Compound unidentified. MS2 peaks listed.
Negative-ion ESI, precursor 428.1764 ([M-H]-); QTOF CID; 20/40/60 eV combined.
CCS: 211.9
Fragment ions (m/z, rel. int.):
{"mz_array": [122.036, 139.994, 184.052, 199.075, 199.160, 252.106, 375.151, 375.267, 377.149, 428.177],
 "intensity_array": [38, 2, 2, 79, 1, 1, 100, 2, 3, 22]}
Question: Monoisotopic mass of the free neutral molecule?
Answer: 429.1835
Question: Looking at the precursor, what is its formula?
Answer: C21H26N5O3S-
Question: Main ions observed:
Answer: 375.151 C18H23N4O3S-; 122.036 C5H4N3O-
Question: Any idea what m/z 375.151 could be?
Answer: C18H23N4O3S-
Question: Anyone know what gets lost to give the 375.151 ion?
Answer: C3H3N
Question: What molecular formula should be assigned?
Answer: C21H27N5O3S
Question: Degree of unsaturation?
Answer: 11
Question: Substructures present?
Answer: amide; nitrile; sulfonamide; benzene ring; pyrazole
Question: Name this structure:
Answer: N-[1-(2-cyanoethyl)-3-methyl-1H-pyrazol-5-yl]-4-[cyclohexyl(methyl)sulfamoyl]benzamide
Question: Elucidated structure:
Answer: Cc1cc(NC(=O)c2ccc(S(=O)(=O)N(C)C3CCCCC3)cc2)n(CCC#N)n1
